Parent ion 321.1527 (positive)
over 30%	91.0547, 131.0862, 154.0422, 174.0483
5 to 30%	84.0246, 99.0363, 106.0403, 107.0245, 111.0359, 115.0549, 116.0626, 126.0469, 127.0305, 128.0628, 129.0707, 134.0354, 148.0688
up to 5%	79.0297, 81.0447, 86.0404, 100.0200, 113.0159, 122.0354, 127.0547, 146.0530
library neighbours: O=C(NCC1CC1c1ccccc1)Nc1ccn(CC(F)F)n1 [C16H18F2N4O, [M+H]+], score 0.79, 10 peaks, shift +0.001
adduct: [M+H]+
candidate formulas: C11H24N6OS2 (+0.4 ppm), C16H18F2N4O (+1.7 ppm), C14H24O8 (-5.3 ppm), C19H17FN4 (+5.3 ppm); 36 CHNOPSFCl formulas within 10 ppm
formula: C16H18F2N4O
fragments: 174.0483 C6H6F2N3O+, 154.0422 C6H5FN3O+, 148.0688 C5H8F2N3+, 134.0354 C6H4N3O+, 122.0354 C5H4N3O+, 107.0245 C5H3N2O+, 106.0403 C5H4N3+, 91.0547 C7H7+
smiles: O=C(Nc1ccn(CC(F)F)n1)NC1(C)Cc2ccccc2C1
instrument: Bruker timsTOF Pro 2
collision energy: 60 eV
ccs: 170.0
